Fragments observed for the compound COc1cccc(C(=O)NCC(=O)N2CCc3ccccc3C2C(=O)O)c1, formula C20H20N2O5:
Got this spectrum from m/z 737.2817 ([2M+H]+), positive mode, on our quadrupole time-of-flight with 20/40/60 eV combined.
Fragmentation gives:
132.081; 22 "C9H10N+" | 135.044; 14 "C8H7O2+" | 164.070; 2 "C9H10NO2+" | 178.087; 100 "C10H12NO2+" | 192.068; 3 | 369.146; 50 "C20H21N2O5+"
